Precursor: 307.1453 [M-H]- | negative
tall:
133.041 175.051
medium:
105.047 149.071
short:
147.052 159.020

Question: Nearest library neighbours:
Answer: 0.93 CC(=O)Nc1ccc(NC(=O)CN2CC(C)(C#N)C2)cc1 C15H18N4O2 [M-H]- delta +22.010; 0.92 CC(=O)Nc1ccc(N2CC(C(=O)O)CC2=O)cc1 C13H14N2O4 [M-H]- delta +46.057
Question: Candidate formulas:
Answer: C10H22FN6O2P (0.0 ppm), C19H20N2O2 (+0.3 ppm), C13H26Cl2N4 (-2.8 ppm), C16H21FN2O3 (-3.4 ppm), C15H26ClFO3 (-9.3 ppm); 28 CHNOPSFCl formulas within 10 ppm
Question: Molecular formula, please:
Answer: C19H20N2O2
Question: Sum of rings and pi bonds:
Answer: 11
Question: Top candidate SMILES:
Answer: C(=O)(Nc1ccc(NC(C)=O)cc1)C1CCCc2ccccc21
Question: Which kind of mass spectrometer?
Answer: Bruker timsTOF Pro 2
Question: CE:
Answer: 40 eV
Question: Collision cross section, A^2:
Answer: 182.3
